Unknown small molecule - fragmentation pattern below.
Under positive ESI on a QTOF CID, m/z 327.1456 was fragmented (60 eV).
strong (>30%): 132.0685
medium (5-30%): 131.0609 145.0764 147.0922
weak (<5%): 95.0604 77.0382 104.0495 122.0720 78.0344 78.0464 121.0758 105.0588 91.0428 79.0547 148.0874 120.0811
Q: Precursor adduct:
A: [M+H]+
Q: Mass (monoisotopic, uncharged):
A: 326.1379
Q: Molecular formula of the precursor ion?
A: C17H19N4O3+
Q: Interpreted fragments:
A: 145.0764 C9H9N2+; 132.0685 C8H8N2+; 131.0609 C8H7N2+
Q: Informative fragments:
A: 77.0382 = phenyl
Q: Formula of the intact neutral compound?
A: C17H18N4O3
Q: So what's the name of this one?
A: N-[cyclopropyl(4-methylpyrimidin-2-yl)methyl]-2-(4-nitrophenyl)acetamide
Q: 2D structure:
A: Cc1ccnc(C(NC(=O)Cc2ccc([N+](=O)[O-])cc2)C2CC2)n1
